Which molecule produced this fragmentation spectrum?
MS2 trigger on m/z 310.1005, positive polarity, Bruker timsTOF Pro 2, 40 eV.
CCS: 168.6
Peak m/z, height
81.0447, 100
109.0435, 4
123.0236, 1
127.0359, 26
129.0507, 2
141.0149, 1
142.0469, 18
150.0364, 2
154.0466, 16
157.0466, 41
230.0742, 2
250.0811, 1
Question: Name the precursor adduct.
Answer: [M+H]+
Question: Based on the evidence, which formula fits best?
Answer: C14H13F2N3O3
Question: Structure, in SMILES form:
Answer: COC(=O)C(NC(=O)Cn1cccn1)c1cc(F)ccc1F
